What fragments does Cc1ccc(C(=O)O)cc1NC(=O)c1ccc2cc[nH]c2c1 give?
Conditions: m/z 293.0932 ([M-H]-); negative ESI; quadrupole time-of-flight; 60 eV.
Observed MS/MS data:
strong (> 30 %):
116.050 [C8H6N-],115.043 [C8H5N-]
medium (5–30 %):
114.033 [C8H4N-]
weak (≤ 5 %):
142.054 [C9H6N2-]
Collision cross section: 185.6
